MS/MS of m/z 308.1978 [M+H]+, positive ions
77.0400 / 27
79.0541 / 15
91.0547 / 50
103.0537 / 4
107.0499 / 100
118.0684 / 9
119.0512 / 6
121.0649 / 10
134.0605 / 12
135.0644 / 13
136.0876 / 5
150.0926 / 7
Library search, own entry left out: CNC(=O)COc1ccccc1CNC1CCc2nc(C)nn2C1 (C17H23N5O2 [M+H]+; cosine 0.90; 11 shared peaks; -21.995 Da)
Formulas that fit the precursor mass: C14H30NO4P (-2.3 ppm), C16H25N3O3 (+3.0 ppm), C11H26ClN7O (+5.8 ppm), C10H26N7O2P (+6.4 ppm), C11H23F2N7O (-8.8 ppm); 14 CHNOPSFCl formulas within 10 ppm
Which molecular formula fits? C16H25N3O3
For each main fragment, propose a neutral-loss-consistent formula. 107.0499 C7H7O+; 91.0547 C7H7+; 77.0400 C6H5+
Peaks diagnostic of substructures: 91.0547 = benzyl/tropylium; 77.0400 = phenyl
Predicted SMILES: CNC(=O)COc1ccccc1CNCC1CN(C)CCO1
Which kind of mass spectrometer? Bruker timsTOF Pro 2
CE: 60 eV
CCS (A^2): 172.6
